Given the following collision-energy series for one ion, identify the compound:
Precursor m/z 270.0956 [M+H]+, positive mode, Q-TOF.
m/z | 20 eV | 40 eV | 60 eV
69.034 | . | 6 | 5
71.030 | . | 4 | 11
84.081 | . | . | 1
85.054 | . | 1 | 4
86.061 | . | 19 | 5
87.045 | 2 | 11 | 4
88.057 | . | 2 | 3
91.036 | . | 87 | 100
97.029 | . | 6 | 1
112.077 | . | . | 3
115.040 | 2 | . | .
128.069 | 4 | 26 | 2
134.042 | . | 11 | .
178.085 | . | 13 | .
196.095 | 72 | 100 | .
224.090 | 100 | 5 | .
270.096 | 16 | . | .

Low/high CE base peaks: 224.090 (C9H13F3NO2+) / 91.036 (C4H5F2+).
Question: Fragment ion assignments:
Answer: 224.090 C9H13F3NO2+, 196.095 C8H13F3NO+, 178.085 C8H11F3N+, 134.042 C5H6F2NO+, 128.069 C4H9F3N+, 91.036 C4H5F2+, 87.045 C4H7O2+, 86.061 C4H8NO+
Question: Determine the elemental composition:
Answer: C10H14F3NO4
Question: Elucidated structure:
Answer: O=C(O)C1CCC(C(=O)NCCCC(F)(F)F)O1
